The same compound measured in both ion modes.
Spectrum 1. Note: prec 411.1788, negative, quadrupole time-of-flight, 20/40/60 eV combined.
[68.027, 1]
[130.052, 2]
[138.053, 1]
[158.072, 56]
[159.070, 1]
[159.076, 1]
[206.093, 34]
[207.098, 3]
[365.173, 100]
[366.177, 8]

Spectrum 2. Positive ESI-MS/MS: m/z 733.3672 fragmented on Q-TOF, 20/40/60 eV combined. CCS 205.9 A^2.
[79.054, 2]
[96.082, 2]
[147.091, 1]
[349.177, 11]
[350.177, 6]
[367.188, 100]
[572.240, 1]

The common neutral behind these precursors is 366.1806 from 411.1788 as [M+HCOO]-, 366.1800 from 733.3672 as [2M+H]+.
- Write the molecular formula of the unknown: C19H22N6O2
- MS2 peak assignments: from the [M+HCOO]- precursor, 365.173 C19H21N6O2-; 206.093 C10H12N3O2-; 158.072 C9H8N3-
- Which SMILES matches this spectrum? C(=O)(Cc1ccc(-n2cnnc2)cc1)NC1CC(Cn2cccn2)CC1O
